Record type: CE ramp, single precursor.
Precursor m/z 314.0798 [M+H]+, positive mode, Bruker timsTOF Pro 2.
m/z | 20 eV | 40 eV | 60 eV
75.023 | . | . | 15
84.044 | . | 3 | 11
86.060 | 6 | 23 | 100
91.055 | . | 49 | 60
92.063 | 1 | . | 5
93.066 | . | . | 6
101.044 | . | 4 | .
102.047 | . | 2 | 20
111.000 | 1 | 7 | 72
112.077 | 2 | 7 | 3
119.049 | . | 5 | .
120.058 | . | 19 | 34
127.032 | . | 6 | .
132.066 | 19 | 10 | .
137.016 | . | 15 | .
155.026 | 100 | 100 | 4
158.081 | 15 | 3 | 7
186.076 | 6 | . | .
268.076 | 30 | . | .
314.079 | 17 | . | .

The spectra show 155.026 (C8H8ClO+) as the strongest signal at low energy, with 86.060 (C4H8NO+) taking its place at high energy.
Q: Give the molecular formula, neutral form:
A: C14H16ClNO5
Q: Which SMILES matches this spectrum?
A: Clc1ccccc1OC(C)C(=O)N1CCOCC1C(=O)O
